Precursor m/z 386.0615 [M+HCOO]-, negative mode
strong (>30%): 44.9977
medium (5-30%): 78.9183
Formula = C15H20BrNO3
Fragments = 78.9183 Br-; 44.9977 CHO2-
Rdbe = 6
Groups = lactone; amide
Smiles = O=C(NC1CCCCC1)C1C2CC3C(OC(=O)C31)C2Br
Instrument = Orbitrap ID-X
Collision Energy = NCE 20%
